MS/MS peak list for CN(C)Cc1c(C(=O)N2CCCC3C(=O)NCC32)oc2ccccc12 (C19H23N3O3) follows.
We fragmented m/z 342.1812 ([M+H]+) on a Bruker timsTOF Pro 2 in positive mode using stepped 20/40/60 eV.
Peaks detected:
{"peak_list": {"77.039": [62, "C6H5+"], "82.065": [22, "C5H8N+"], "103.054": [168, "C8H7+"], "109.076": [138, "C6H9N2+"], "115.055": [21, "C9H7+"], "124.076": [31, "C7H10NO+"], "131.050": [310, "C9H7O+"], "137.071": [743, "C7H9N2O+"], "159.045": [662, "C10H7O2+"], "165.066": [49, "C8H9N2O2+"], "202.087": [30, "C12H12NO2+"], "297.124": [392, "C17H17N2O3+"], "342.182": [999, "C19H24N3O3+"]}}
CCS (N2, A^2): 185.6
